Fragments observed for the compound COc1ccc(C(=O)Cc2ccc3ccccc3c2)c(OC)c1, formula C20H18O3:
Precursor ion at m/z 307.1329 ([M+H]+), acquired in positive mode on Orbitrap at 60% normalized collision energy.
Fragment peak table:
{95.049, 0.05}; {109.065, 0.06}; {122.036, 0.14}; {135.044, 0.05}; {141.070, 0.34}; {165.054, 1.00}; {259.075, 0.05}
